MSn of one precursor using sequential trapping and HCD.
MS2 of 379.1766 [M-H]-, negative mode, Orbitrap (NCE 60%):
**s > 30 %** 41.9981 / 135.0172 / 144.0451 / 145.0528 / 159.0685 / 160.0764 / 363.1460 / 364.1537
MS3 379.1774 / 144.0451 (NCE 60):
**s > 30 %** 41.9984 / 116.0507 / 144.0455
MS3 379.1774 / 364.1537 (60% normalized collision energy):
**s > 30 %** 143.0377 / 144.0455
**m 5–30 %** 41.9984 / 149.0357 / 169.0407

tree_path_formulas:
C21H23N4O3-, minus C12H17N3O2 gives C9H6NO-
C21H23N4O3-, minus CH3 gives C20H20N4O3-
Q: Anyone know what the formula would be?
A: C21H24N4O3
Q: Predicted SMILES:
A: CC1(C)C(=O)Nc2cc(C(=O)NCc3cccc(N4CCOCC4)n3)ccc21
Q: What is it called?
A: 3,3-dimethyl-N-{[6-(morpholin-4-yl)pyridin-2-yl]methyl}-2-oxo-2,3-dihydro-1H-indole-6-carboxamide
